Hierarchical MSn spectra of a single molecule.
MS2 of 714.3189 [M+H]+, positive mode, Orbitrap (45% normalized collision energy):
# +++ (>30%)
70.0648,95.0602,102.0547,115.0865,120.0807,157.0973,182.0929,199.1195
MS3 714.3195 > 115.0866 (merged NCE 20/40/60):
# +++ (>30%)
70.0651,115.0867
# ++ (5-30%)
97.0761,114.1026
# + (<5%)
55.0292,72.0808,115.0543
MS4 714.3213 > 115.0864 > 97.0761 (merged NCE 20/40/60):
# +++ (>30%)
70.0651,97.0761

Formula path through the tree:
C32H44N9O10+ -(C27H33N7O9)-> C5H11N2O+ -(H2O)-> C5H9N2+
What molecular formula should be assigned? C32H43N9O10
Any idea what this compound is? RETF
Assigned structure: CC(=O)NC(CCCN=C(N)N)C(=O)NC(CCC(=O)O)C(=O)NC(C(=O)NC(Cc1ccccc1)C(=O)Nc1ccc([N+](=O)[O-])cc1)C(C)O
